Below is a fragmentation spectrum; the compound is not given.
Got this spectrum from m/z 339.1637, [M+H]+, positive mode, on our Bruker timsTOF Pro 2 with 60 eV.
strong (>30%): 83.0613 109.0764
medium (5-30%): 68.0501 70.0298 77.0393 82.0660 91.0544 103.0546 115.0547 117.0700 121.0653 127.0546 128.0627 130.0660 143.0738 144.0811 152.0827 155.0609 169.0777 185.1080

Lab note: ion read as [M+H]+, so M = 339.1637 - 1.0073 = 338.1564 Da.
43 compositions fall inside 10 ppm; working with C16H20F2N4O2 (+2.9 ppm; RDBE 8).
Product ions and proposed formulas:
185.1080 C9H14FN2O+, loss of C7H7FN2O
121.0653 C8H9O+, loss of C8H12F2N4O
109.0764 C6H9N2+, loss of C10H12F2N2O2
103.0546 C8H7+, loss of C8H14F2N4O2
91.0544 C7H7+, loss of C9H14F2N4O2; benzyl/tropylium
83.0613 C4H7N2+, loss of C12H14F2N2O2
70.0298 C3H4NO+, loss of C13H17F2N3O
Pieces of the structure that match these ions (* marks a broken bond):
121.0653 *Oc1cccc(C(*)C)c1
109.0764 *C(C)c1cnn(C)c1
103.0546 *c1cccc(C(*)C)c1
83.0613 *c1cnn(C)c1
Structure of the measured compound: 1-{1-[3-(difluoromethoxy)phenyl]ethyl}-3-[1-(1-methyl-1H-pyrazol-4-yl)ethyl]urea, C16H20F2N4O2, CC(NC(=O)NC(C)c1cnn(C)c1)c1cccc(OC(F)F)c1.
